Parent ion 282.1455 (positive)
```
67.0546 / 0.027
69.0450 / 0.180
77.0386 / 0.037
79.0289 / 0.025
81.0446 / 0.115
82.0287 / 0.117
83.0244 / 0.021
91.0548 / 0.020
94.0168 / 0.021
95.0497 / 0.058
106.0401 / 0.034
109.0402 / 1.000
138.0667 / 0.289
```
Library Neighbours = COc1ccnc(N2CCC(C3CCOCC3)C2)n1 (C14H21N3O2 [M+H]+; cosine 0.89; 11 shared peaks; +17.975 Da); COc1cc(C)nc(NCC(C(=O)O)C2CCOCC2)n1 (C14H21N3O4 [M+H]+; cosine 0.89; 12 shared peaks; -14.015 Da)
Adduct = [M+H]+
Neutral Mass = 281.1376
Candidate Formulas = C13H19N3O4 (+2.4 ppm), C11H16FN7O (-6.4 ppm), C14H20FN3S (+7.2 ppm), C13H20ClN5 (-8.9 ppm), C10H23N3O4S (-9.6 ppm); 17 CHNOPSFCl formulas within 10 ppm
Formula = C13H19N3O4
Smiles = c1cc(OC)nc(NCC(C(=O)O)C2CCOCC2)n1
Name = 3-[(4-methoxypyrimidin-2-yl)amino]-2-(oxan-4-yl)propanoic acid
Instrument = Bruker timsTOF Pro 2
Collision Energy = 60 eV
Ccs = 164.8
